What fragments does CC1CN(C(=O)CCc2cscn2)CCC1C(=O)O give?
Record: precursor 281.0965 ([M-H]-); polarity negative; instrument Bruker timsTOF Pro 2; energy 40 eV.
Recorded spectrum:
[82.996, 13] C4H3S-, [96.999, 16] C4H3NS-, [110.007, 27] C5H4NS-, [111.015, 40] C5H5NS-, [112.023, 56] C5H6NS-, [138.002, 14] C6H4NOS-, [140.107, 5] C8H14NO-, [142.034, 7] C6H8NOS-, [142.087, 100] C7H12NO2-, [210.095, 26] C11H16NOS-, [222.083, 6] C11H14N2OS-, [237.107, 8] C12H17N2OS-
Ion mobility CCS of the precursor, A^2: 171.4
